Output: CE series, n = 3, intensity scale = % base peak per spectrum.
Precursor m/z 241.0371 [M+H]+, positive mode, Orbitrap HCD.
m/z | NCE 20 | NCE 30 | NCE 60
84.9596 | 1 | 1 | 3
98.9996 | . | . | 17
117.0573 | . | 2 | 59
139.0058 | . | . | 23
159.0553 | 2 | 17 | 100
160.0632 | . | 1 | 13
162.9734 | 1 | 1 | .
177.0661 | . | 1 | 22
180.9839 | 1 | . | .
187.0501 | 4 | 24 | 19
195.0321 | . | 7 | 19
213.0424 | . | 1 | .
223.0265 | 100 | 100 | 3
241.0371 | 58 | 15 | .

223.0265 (C10H8ClN2O2+) dominates at low energy and 159.0553 (C9H7N2O+) at high energy.
1. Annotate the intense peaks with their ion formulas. 223.0265 C10H8ClN2O2+, 195.0321 C9H8ClN2O+, 187.0501 C10H7N2O2+, 177.0661 C9H9N2O2+, 160.0632 C9H8N2O+, 159.0553 C9H7N2O+, 139.0058 C6H4ClN2+, 117.0573 C8H7N+
2. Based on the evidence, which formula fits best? C10H9ClN2O3
3. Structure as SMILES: O=C(O)c1ccc(Cl)c(N2CCNC2=O)c1
